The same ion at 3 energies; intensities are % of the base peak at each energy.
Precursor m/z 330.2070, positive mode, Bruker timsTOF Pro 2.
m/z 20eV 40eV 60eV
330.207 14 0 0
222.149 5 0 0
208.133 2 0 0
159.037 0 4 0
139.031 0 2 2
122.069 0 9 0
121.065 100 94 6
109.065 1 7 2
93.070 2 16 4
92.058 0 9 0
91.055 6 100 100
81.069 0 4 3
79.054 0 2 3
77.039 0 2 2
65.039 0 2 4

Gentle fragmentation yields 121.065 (C8H9O+) as the main ion, while stronger fragmentation makes 91.055 (C7H7+) the main ion.
Q: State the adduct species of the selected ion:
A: [M+H]+
Q: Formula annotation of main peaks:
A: 121.065 C8H9O+; 93.070 C7H9+; 91.055 C7H7+
Q: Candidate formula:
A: C20H27NO3
Q: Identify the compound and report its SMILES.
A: COc1ccccc1CN(CC1CCCO1)C(=O)C1C2CCCC21
